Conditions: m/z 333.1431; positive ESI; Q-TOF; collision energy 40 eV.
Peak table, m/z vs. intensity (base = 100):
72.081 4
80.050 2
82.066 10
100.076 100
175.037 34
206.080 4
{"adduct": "[M+H]+", "formula": "C15H19F3N2O3", "smiles": "CC1OCCNC1C(=O)N(C)Cc1cccc(OC(F)(F)F)c1"}
